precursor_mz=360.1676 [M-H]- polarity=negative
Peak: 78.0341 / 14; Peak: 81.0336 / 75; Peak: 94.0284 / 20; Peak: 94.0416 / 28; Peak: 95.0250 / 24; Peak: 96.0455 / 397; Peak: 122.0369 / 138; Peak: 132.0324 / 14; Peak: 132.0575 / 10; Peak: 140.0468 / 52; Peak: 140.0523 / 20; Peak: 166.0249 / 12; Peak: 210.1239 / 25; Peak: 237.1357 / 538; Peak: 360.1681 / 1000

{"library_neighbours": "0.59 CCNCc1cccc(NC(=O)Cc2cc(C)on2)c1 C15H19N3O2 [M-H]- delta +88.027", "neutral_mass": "361.1750", "formula": "C17H23N5O4", "groups": "amide, urea, morpholine, furan, pyrazole", "smiles": "CC1CN(C(=O)Cn2cc(NC(=O)NCc3ccco3)cn2)CC(C)O1", "instrument": "Bruker timsTOF Pro 2", "collision_energy": "stepped 20/40/60 eV", "ccs": "186.9"}
